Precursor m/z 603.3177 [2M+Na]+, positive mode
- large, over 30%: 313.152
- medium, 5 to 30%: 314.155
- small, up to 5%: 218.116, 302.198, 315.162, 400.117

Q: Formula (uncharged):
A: C16H22N2O3
Q: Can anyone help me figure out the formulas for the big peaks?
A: 313.152 C16H22N2NaO3+
Q: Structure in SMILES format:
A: O=C(CC1CCCCO1)N1CCC(Oc2ccccn2)C1
Q: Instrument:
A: Bruker timsTOF Pro 2
Q: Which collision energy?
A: stepped 20/40/60 eV
Q: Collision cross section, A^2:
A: 252.0
